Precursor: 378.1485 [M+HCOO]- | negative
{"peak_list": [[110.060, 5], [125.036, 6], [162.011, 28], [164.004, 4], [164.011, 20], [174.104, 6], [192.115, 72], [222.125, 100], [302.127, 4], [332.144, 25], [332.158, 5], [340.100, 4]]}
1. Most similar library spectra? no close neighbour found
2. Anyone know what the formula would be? C17H23N3O2S
3. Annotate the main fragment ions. 332.144 C17H22N3O2S-, 222.125 C11H16N3O2-, 192.115 C10H14N3O-
4. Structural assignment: Cn1cncc1C1CC(NC(=O)CCCc2cccs2)CCO1
5. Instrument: Bruker timsTOF Pro 2
6. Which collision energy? 40 eV
7. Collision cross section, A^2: 193.1
